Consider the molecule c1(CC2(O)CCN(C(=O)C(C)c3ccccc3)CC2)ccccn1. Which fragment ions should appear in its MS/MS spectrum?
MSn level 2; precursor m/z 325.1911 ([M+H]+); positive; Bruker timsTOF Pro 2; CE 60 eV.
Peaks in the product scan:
big peaks, > 30 %: 105.0704 117.0576 130.0655 131.0731 143.0733 | mid-size peaks, 5–30 %: 77.0392 79.0546 93.0579 103.0547 142.0656 144.0807 146.0968 156.0811 158.0967 | small peaks, ≤ 5 %: 82.0658 92.0502
